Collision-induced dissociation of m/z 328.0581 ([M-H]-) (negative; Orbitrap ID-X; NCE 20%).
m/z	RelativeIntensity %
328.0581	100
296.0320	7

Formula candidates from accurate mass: C13H11ClF3N5 (-0.4 ppm), C10H14F3N3O4S (-1.0 ppm), C14H16ClNO6 (-3.8 ppm), C10H12ClF4N5O (-3.9 ppm), C9H17F5NO2PS (+4.9 ppm); 40 CHNOPSFCl formulas within 5 ppm. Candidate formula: C10H14F3N3O4S. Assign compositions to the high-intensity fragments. 296.0320 C9H9F3N3O3S-. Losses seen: CH4O (methanol) to 296.0320. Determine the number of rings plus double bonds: 4. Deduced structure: c1cc(C(F)(F)F)nn1C(C)C(=O)NS(=O)(=O)CCOC.
